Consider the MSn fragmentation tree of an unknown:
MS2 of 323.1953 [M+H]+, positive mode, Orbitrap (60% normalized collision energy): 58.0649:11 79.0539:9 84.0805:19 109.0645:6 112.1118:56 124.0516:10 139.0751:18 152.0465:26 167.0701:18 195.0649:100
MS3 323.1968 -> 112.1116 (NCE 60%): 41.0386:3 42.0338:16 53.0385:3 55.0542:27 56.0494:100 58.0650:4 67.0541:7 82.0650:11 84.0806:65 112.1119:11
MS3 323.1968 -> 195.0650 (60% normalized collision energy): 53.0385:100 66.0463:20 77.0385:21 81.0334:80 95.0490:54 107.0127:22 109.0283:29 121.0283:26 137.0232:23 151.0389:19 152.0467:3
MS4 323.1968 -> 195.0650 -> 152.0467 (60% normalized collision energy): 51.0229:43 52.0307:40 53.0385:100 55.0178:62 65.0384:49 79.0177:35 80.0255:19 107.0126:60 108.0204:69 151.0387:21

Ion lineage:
C17H27N2O4+ -(C10H13NO4)-> C7H14N+
C17H27N2O4+ -(C7H16N2)-> C10H11O4+ -(C2H3O)-> C8H8O3+
{"formula": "C17H26N2O4", "smiles": "CCN1CCCC1CNC(=O)c1cc(OC)c(OC)c(OC)c1"}
